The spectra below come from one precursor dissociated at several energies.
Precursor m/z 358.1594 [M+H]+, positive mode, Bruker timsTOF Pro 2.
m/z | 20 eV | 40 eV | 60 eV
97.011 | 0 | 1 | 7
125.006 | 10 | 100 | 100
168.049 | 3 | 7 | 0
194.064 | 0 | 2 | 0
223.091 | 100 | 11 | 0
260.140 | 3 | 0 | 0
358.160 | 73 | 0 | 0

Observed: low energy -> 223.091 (C11H15N2OS+) base peak; high energy -> 125.006 (C6H5OS+) base peak.
{"formula": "C19H23N3O2S", "smiles": "C(=O)(c1ccc(C)s1)N1CCN(CC(=O)N(C)c2ccccc2)CC1", "name": "N-methyl-2-[4-(5-methylthiophene-2-carbonyl)piperazin-1-yl]-N-phenylacetamide"}
